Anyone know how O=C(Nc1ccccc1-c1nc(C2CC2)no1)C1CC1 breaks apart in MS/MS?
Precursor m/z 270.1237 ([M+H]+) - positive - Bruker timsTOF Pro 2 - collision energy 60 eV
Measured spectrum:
{"ions": [[65.0387,9],[69.0334,66,"C4H5O+"],[80.0484,18],[90.0334,13,"C6H4N+"],[92.0495,100,"C6H6N+"],[120.0451,74,"C7H6NO+"]]}
Ion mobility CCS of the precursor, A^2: 158.1
